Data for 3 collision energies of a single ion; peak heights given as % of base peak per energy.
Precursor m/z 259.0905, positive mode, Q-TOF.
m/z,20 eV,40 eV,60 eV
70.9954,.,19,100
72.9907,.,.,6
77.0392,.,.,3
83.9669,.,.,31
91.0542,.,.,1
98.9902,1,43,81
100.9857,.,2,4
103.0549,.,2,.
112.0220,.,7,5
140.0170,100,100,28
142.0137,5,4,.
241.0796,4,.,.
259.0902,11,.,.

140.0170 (C6H6NOS+) is most intense at low collision energy but is overtaken by 70.9954 (C3H3S+) at high collision energy.
Q: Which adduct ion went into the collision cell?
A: [M+H-H2O]+
Q: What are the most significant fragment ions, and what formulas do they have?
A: 140.0170 C6H6NOS+; 98.9902 C4H3OS+; 83.9669 C3OS+; 70.9954 C3H3S+
Q: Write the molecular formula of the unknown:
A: C14H16N2O2S
Q: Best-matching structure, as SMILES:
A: CC(Oc1cccc(C#N)c1)C(=O)N1CCSCC1
